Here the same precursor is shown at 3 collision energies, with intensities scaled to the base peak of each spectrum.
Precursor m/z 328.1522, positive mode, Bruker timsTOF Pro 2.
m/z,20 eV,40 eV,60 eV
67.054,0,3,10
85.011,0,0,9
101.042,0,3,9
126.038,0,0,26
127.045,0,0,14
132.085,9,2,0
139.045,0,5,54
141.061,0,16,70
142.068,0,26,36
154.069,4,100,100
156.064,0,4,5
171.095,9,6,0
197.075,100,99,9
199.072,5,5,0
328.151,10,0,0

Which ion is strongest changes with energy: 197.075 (C9H13N2OS+) at the low end, 154.069 (C8H12NS+) at the high end.
Ion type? [M+H]+. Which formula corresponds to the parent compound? C15H25N3OS2. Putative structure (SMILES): CCc1nc(CCNC(=O)NC2CCC(SC)C2)sc1C.
